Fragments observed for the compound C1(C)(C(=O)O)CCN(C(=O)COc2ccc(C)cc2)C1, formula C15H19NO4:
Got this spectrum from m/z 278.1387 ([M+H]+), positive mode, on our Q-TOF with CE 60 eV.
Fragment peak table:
below 5%: 93.0704
5-30%: 77.0388 / 121.0653 / 126.0917 / 142.0872
above 30% of base peak: 82.0656 / 84.0812 / 91.0545
Collision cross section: 167.8
